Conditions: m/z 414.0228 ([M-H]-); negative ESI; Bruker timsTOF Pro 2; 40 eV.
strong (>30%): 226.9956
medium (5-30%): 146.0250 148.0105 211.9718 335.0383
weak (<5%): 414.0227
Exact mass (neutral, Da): 415.0297
Identify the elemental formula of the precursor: C18H12N3O5S2-
What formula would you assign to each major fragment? 335.0383 C17H9N3O3S-; 226.9956 C8H7N2O2S2-; 148.0105 C7H4N2S-
Any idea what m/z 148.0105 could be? C7H4N2S-
Fragment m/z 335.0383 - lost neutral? CH3O2S
Molecular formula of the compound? C18H13N3O5S2
Anyone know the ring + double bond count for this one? 14
Functional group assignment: amide; imide; sulfone; benzene ring; thiazole
Structural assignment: CS(=O)(=O)c1ccc2nc(NC(=O)CN3C(=O)c4ccccc4C3=O)sc2c1
